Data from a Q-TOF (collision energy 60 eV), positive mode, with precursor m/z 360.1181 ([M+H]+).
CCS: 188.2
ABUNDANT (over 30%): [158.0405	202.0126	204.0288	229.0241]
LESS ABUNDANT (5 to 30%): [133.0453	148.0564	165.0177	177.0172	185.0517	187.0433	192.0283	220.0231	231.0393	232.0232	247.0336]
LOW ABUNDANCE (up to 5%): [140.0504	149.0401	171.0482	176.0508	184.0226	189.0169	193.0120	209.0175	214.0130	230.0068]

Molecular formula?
C18H18FN3O2S
Give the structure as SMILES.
CC(C)(C)NC(=O)COc1ncnc2scc(-c3ccc(F)cc3)c12
Name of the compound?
N-tert-butyl-2-{[5-(4-fluorophenyl)thieno[2,3-d]pyrimidin-4-yl]oxy}acetamide
